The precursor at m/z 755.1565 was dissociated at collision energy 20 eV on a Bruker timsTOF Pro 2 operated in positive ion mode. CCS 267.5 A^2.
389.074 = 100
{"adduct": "[2M+Na]+", "formula": "C20H15FN2O2S"}
